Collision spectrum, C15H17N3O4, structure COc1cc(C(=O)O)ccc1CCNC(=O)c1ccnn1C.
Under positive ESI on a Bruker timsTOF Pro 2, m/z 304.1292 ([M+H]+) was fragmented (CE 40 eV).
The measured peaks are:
79.0549 63
83.0608 100
91.0541 31
103.0544 107
105.0700 221
109.0398 999
118.0419 86
120.0572 39
121.0653 51
131.0502 35
133.0656 133
138.0665 65
149.0601 131
161.0603 328
164.0468 42
179.0701 56
